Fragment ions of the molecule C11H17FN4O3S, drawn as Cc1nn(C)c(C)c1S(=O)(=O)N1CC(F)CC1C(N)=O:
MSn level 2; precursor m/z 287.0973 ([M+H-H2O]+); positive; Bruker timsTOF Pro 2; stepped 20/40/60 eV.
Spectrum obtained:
strong (>30%): 109.0765 [C6H9N2+] 287.0965 [C11H16FN4O2S+]
medium (5-30%): 68.0500 [C4H6N+] 118.0530 151.0330
weak (<5%): 137.0714
